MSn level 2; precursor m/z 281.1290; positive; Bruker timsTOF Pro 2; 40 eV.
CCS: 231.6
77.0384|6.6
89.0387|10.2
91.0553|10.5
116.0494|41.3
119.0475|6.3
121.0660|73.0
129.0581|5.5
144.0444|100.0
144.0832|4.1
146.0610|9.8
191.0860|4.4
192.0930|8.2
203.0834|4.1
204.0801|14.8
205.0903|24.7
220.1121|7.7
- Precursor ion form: [M+H]+
- Possible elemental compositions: C10H16N8S (-0.5 ppm), C17H16N2O2 (+1.9 ppm), C15H21O3P (-4.0 ppm), C12H16F4N2O (+6.6 ppm); 23 CHNOPSFCl formulas within 10 ppm
- Anyone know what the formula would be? C17H16N2O2
- Major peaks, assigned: 146.0610 C9H8NO+; 144.0444 C9H6NO+; 121.0660 C8H9O+; 119.0475 C8H7O+; 116.0494 C8H6N+; 91.0553 C7H7+; 89.0387 C7H5+; 77.0384 C6H5+
- Diagnostic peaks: 91.0553 = benzyl/tropylium; 77.0384 = phenyl
- Identify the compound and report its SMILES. O=C(NCc1cccc(CO)c1)c1ccc2cc[nH]c2c1
- What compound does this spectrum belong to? N-{[3-(hydroxymethyl)phenyl]methyl}-1H-indole-6-carboxamide
